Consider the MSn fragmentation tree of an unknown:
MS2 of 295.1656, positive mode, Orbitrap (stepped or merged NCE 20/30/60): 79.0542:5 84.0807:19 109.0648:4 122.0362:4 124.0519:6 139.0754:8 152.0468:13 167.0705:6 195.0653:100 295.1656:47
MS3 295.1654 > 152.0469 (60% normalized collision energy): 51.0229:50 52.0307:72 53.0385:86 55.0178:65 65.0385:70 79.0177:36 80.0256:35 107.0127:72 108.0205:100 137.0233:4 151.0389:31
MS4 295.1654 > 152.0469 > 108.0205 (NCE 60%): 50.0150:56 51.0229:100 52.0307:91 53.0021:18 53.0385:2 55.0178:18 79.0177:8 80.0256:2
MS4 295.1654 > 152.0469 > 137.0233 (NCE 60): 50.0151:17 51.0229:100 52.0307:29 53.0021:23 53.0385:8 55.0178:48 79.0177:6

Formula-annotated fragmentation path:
C15H23N2O4+ -(C7H15N2O)-> C8H8O3+ -(C2H4O)-> C6H4O2+
C15H23N2O4+ -(C7H15N2O)-> C8H8O3+ -(CH3)-> C7H5O3+
ADDUCT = [M+H]+
FORMULA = C15H22N2O4
SMILES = COc1cc(C(=O)NC2CCCNC2)cc(OC)c1OC
NAME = troxipide
